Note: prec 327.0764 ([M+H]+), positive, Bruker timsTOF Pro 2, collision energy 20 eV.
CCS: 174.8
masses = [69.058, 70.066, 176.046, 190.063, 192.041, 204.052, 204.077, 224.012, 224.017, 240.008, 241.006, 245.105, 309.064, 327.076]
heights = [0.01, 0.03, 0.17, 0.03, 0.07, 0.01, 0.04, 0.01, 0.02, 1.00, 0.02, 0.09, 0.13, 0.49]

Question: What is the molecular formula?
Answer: C12H14N4O5S
Question: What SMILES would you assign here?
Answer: Cn1c(=O)[nH]c(=O)c2cc(S(=O)(=O)N3CC(C)(O)C3)cnc21
